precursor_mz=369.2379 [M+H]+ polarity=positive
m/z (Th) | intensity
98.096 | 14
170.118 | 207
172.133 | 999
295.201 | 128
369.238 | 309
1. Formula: C19H32N2O5
2. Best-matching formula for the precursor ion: C19H33N2O5+
3. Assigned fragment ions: 295.201 C16H27N2O3+, 172.133 C9H18NO2+, 170.118 C9H16NO2+
4. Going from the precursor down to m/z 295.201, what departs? C3H6O2
5. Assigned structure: CCCC(NC(C)C(=O)N1C(C(=O)O)CC2CCCCC21)C(=O)OCC
6. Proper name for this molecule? Perindopril
7. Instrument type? Orbitrap ID-X
8. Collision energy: NCE 20
